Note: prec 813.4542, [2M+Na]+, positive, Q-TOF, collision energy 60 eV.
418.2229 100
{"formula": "C22H29N5O2"}
